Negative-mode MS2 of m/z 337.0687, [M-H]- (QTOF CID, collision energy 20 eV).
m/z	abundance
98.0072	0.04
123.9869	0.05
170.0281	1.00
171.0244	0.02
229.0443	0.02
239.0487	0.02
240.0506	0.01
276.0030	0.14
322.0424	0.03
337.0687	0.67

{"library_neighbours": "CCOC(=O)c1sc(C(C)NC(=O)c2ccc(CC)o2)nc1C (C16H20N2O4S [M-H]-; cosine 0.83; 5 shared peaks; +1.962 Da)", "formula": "C15H18N2O3S2", "smiles": "O=C(NC(C)c1nc(C)c(C(=O)OCC)s1)c1cscc1C"}
